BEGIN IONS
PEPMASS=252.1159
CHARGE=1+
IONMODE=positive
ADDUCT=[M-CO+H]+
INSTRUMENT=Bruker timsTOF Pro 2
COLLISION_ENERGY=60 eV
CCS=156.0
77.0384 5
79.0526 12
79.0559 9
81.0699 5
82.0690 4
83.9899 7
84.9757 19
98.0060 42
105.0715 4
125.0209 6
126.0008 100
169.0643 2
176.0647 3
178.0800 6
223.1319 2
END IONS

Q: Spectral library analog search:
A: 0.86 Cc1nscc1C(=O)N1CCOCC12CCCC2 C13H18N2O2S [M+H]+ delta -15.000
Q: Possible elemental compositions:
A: C8H18ClN7S (+0.9 ppm), C10H15F2N3O4 (+1.7 ppm), C13H17N3O2S (-2.2 ppm), C15H18ClNO2 (+3.3 ppm), C8H15ClFN7O (+8.9 ppm); 28 CHNOPSFCl formulas within 10 ppm
Q: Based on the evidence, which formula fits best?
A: C13H17N3O2S
Q: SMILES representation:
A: Cc1nc(C(=O)N2CC(=O)NC3CCCCC32)cs1
